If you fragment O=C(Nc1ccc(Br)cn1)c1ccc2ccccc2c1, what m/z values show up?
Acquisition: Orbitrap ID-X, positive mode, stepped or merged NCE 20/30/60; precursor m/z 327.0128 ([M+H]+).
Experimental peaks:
Ion m/z;Abund;Annotation
127.054;0.03;C10H7+
145.065;0.30;
155.049;1.00;C11H7O+
155.061;0.34;
155.944;0.04;C5H3BrN+
173.955;0.13;
309.002;0.37;C16H10BrN2+
327.012;0.59;C16H12BrN2O+
